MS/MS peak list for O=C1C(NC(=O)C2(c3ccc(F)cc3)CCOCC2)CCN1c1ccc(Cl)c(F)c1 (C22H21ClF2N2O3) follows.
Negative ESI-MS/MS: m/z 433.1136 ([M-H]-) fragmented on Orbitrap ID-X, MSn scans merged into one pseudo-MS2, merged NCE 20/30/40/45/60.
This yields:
433.1136; 100
253.0180; 32
248.1083; 6
225.0235; 3
197.0284; 53
179.0870; 4
177.0717; 12
163.0563; 33
144.0021; 25
135.0616; 7
133.0455; 4
82.0298; 9
61.9878; 10
43.0188; 6
41.9984; 9
40.0191; 13
